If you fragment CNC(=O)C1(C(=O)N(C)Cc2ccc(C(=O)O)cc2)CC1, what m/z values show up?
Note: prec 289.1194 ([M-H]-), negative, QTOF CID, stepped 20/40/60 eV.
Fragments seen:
91.056:0.02 [C7H7-];98.061:0.26 [C5H8NO-];117.071:0.03;120.080:0.04 [C8H10N-];146.062:0.06 [C9H8NO-];155.082:0.44 [C7H11N2O2-];173.086:0.04 [C11H11NO-];188.062:0.02;188.107:0.47 [C12H14NO-];199.061:0.03;212.095:0.02;232.098:0.08 [C13H14NO3-];245.129:0.09 [C14H17N2O2-];289.119:1.00 [C15H17N2O4-]
CCS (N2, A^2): 183.8
